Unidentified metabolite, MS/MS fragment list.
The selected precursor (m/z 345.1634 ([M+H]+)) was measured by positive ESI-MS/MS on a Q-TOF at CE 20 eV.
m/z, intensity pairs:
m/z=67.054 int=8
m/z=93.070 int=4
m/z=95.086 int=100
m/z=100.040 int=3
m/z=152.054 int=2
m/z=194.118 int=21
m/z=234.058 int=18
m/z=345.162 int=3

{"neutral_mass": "344.1558", "precursor_ion": "C19H25N2O2S+", "fragments": "234.058 C12H12NO2S+, 194.118 C11H16NO2+, 95.086 C7H11+", "formula": "C19H24N2O2S", "rdbe": "9", "groups": "amide, thioether, benzene ring", "smiles": "O=C(CCC(=O)N1CCSc2ccccc21)NC(C1CC1)C1CC1"}
